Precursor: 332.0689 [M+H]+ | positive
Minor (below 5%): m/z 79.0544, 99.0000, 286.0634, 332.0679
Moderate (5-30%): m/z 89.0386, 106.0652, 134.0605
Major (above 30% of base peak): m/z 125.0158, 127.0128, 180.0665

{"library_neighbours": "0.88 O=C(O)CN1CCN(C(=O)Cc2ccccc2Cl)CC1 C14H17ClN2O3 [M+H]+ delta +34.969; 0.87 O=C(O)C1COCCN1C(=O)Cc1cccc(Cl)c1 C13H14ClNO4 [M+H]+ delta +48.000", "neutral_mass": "331.0611", "formula": "C17H14ClNO4", "precursor_ion": "C17H15ClNO4+", "fragments": "180.0665 C9H10NO3+, 134.0605 C8H8NO+, 125.0158 C7H6Cl+, 106.0652 C7H8N+, 89.0386 C7H5+", "name": "4-[2-(2-chlorophenyl)acetyl]-3,4-dihydro-2H-1,4-benzoxazine-2-carboxylic acid", "smiles": "O=C(O)C1CN(C(=O)Cc2ccccc2Cl)c2ccccc2O1", "instrument": "Bruker timsTOF Pro 2", "collision_energy": "stepped 20/40/60 eV", "ccs": "167.4"}
